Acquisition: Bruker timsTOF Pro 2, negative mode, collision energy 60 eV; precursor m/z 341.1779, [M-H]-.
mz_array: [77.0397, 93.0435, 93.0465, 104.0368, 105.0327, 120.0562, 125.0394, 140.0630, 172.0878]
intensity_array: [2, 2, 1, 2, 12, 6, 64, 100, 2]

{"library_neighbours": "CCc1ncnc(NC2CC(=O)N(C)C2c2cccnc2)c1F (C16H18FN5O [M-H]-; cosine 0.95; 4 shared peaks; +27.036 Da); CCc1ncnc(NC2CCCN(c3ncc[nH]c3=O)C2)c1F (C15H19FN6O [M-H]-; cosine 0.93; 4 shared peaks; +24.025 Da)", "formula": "C19H23FN4O", "smiles": "c1nc(CC)c(F)c(NCC2CCN(C(=O)c3ccccc3)CC2)n1", "name": "N-[(1-benzoylpiperidin-4-yl)methyl]-6-ethyl-5-fluoropyrimidin-4-amine"}
